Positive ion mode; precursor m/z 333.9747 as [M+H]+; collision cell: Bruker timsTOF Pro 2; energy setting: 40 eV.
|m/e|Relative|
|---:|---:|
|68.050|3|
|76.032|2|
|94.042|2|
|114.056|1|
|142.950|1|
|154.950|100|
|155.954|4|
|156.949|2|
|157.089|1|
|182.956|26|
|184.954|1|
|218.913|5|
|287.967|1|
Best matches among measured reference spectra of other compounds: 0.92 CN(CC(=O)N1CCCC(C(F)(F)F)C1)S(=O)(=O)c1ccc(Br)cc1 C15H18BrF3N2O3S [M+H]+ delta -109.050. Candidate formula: C11H12BrNO4S. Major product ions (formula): 218.913 C6H4BrO2S+, 154.950 C6H4Br+, 68.050 C4H6N+. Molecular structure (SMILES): O=C(O)C1CCN(S(=O)(=O)c2ccccc2Br)C1.
